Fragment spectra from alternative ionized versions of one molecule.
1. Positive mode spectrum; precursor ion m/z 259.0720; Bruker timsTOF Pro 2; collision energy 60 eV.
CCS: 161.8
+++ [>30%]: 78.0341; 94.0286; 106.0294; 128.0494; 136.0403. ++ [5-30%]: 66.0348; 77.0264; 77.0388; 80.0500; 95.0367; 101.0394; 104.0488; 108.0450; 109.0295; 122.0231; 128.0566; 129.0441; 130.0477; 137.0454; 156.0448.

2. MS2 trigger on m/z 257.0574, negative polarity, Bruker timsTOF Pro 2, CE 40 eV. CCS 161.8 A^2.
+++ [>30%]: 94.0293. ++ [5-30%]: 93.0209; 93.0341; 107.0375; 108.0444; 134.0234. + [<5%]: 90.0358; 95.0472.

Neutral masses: 258.0647 from 259.0720 as [M+H]+; 258.0647 from 257.0574 as [M-H]-.
1. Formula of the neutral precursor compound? C13H10N2O4
2. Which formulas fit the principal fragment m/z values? from the [M+H]+ precursor, 136.0403 C7H6NO2+, 122.0231 C6H4NO2+, 106.0294 C6H4NO+, 94.0286 C5H4NO+, 78.0341 C5H4N+
3. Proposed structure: O=C(Nc1ccc2c(c1)OCO2)c1ccc(=O)[nH]c1
